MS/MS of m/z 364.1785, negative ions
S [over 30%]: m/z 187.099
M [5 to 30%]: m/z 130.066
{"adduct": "[M-H]-", "formula": "C20H23N5O2", "fragments": "187.099 C10H11N4-, 130.066 C9H8N-", "smiles": "COc1ccc(CCNC(=O)Cn2nnc(Cc3ccc(C)cc3)n2)cc1", "name": "N-[2-(4-methoxyphenyl)ethyl]-2-{5-[(4-methylphenyl)methyl]-2H-1,2,3,4-tetrazol-2-yl}acetamide", "instrument": "Bruker timsTOF Pro 2", "collision_energy": "20 eV", "ccs": "190.7"}
